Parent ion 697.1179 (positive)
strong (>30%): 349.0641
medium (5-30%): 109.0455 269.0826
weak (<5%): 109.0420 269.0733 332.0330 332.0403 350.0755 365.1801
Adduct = [2M+H]+
Formula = C14H12F4N2O2S
Smiles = NS(=O)(=O)c1ccc(NCc2ccccc2F)cc1C(F)(F)F
Instrument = Bruker timsTOF Pro 2
Collision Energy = 20 eV
Ccs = 238.2
